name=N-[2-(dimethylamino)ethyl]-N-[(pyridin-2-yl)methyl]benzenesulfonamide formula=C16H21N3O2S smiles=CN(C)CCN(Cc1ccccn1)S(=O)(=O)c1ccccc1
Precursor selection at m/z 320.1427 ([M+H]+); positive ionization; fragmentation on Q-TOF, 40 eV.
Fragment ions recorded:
- +++ (over 30%): 133.077
- ++ (5 to 30%): 72.081; 92.050; 106.066; 119.061; 121.076; 135.092; 275.086
- + (up to 5%): 107.073
Ion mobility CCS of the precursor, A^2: 168.8
